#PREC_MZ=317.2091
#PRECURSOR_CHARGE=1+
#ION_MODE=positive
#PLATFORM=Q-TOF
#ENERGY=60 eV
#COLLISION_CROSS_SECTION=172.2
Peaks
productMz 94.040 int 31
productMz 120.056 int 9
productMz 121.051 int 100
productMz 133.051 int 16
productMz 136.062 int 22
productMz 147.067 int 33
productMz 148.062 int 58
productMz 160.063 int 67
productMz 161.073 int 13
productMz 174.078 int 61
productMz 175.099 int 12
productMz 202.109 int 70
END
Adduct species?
[M+H]+
Molecule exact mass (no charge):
316.2012
Ion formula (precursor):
C16H25N6O+
Identify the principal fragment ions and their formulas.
202.109 C10H12N5+; 160.063 C7H6N5+; 121.051 C5H5N4+
How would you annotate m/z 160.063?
C7H6N5+
Which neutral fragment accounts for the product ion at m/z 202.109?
C6H13NO
Write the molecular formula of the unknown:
C16H24N6O
Rings/DBs:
8
What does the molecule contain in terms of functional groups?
tertiary amine, aniline nitrogen, morpholine, pyrrolidine
Suggested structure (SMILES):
C1CCN(c2nccn3cnnc23)C1CN1CC(C)OC(C)C1
